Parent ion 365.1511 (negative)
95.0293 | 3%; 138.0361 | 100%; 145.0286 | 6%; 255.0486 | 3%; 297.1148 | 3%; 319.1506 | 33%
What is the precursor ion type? [M+HCOO]-
Formula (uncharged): C17H21FN2O3
Output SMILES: O=C(CCNC(=O)c1ccc(F)cc1)N1CCOCC12CCC2
Which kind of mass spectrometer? Bruker timsTOF Pro 2
CE: stepped 20/40/60 eV
CCS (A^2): 184.9
